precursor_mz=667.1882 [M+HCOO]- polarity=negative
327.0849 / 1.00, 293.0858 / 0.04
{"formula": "C29H34O15", "precursor_ion": "C30H35O17-", "class": "Phenylpropanoids and polyketides > Isoflavonoids > Isoflavonoid O-glycosides", "groups": "alcohol; methoxy; glycoside; benzene ring", "smiles": "COc1ccc(-c2coc3c(OC)c(OC)cc(OC4OC(CO)C(O)C(O)C4OC4OCC(O)C(O)C4O)c3c2=O)cc1", "instrument": "Orbitrap ID-X", "collision_energy": "NCE 15"}
